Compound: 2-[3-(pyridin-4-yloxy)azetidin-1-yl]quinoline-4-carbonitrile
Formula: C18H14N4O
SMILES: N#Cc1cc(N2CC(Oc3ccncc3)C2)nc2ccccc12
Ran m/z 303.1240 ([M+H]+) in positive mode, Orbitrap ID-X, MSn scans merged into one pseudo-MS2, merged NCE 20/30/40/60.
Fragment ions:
51.023   4%
75.023   5%
99.023   4%
100.018   8%
126.034   5%
134.060   4%
140.049   4%
153.045   39%
154.040   11%
171.055   44%
181.076   4%
182.071   5%
193.063   7%
206.071   5%
208.087   100%
303.124   11%
